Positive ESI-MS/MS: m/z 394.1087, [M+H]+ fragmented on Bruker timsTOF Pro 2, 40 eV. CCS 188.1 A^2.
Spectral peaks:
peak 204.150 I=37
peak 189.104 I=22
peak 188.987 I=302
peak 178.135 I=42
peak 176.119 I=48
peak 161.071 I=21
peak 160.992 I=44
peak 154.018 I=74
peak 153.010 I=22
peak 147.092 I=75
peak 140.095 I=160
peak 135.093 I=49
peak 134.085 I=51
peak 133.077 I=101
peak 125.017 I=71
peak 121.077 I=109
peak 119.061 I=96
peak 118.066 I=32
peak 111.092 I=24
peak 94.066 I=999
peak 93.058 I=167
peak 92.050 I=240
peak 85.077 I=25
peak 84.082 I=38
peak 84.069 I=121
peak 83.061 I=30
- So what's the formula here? C19H21Cl2N3O2
- Present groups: amide; tertiary amine; benzene ring; pyridine; piperazine; aryl chloride
- Which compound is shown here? 2-(2,3-dichlorophenoxy)-1-{4-[(pyridin-3-yl)methyl]piperazin-1-yl}propan-1-one
- Write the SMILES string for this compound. CC(Oc1cccc(Cl)c1Cl)C(=O)N1CCN(Cc2cccnc2)CC1
